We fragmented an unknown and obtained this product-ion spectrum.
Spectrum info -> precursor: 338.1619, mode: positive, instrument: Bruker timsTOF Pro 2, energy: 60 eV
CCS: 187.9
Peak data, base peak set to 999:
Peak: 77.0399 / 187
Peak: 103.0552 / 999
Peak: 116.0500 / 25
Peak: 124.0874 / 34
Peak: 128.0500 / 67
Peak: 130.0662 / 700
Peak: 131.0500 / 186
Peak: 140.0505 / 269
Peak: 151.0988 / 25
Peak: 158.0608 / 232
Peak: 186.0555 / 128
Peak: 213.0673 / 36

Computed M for [M+H]+: 338.1619 - 1.0073 = 337.1546
We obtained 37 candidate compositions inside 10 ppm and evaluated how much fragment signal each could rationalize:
C15H20FN5O3 -1.2 ppm, 99%
C18H19N5O2 +2.2 ppm, 100%
C13H20ClN9 +4.8 ppm, 100%
C15H23N5O2S -7.8 ppm, 99%
Candidates C18H19N5O2 and C13H20ClN9 explain the spectrum equally; C18H19N5O2 is correct (+2.2 ppm, RDBE 12).
Fragment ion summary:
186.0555 C11H8NO2+, loss of C7H12N4
158.0608 C10H8NO+, loss of C8H12N4O
140.0505 C10H6N+, loss of C8H14N4O2
130.0662 C9H8N+, loss of C9H12N4O2
77.0399 C6H5+, loss of C12H15N5O2
Fragment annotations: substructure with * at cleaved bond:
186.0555 *C(=O)c1ccc(-c2ccco2)nc1C
158.0608 *c1ccc(-c2ccco2)nc1C
Top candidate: 3-{3-ethyl-5H,6H,7H,8H-[1,2,4]triazolo[4,3-a]pyrazine-7-carbonyl}-6-(furan-2-yl)-2-methylpyridine, C18H19N5O2, SMILES CCc1nnc2n1CCN(C(=O)c1ccc(-c3ccco3)nc1C)C2
